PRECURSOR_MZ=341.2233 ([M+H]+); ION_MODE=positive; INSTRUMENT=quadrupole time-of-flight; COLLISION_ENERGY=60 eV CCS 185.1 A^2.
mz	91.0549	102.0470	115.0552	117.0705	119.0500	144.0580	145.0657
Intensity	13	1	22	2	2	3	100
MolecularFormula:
C21H28N2O2
Peak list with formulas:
145.0657 C10H9O+, 115.0552 C9H7+, 91.0549 C7H7+
Molecular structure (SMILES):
CCC1CN(C(=O)C2CC2)CCC1NCc1cc2cc(C)ccc2o1
